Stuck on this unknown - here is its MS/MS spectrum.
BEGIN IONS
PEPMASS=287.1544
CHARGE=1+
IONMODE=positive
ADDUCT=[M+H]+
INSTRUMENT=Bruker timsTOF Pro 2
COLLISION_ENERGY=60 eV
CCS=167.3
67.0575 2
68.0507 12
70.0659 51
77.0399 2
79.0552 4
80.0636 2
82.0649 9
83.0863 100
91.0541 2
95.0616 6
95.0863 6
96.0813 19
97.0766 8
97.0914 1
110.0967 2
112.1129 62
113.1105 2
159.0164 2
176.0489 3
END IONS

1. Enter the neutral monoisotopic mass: 286.1463
2. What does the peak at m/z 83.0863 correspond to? C6H11+
3. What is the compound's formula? C12H22N4O2S
4. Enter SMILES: Cc1cnn(C)c1S(=O)(=O)NC1CCNCC1(C)C
